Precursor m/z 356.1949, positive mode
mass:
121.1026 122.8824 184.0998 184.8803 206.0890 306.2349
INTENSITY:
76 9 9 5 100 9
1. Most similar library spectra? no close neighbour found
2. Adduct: [M+Na]+
3. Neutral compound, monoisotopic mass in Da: 333.2052
4. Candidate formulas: C18H27N3O3 (+1.3 ppm), C13H27F4N3O2 (+5.2 ppm), C18H27F4N (-6.9 ppm); 17 CHNOPSFCl formulas within 10 ppm
5. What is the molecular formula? C18H27N3O3
6. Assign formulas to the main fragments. 206.0890 C8H13N3NaO2+; 121.1026 C9H13+
7. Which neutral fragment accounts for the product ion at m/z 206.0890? C10H14O
8. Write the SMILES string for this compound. Cc1noc(C2C(C)OCCN2C(=O)C=C2CCC(C)(C)CC2)n1
9. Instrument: Bruker timsTOF Pro 2
10. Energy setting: 40 eV
11. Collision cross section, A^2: 195.5
